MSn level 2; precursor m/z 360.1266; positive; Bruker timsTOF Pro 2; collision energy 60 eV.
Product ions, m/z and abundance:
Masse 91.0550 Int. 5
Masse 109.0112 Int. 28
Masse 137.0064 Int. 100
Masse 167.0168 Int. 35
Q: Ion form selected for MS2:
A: [M+H]+
Q: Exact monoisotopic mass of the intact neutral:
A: 359.1191
Q: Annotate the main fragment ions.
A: 167.0168 C8H7O2S+, 137.0064 C7H5OS+, 109.0112 C6H5S+, 91.0550 C7H7+
Q: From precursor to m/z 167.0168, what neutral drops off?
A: C11H15NO2
Q: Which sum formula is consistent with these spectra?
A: C19H21NO4S
Q: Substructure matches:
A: carboxylic acid; amide; benzene ring; thiophene
Q: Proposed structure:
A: C(=O)(NCC(CC)(C(=O)O)c1ccccc1)c1cc2c(s1)CCOC2
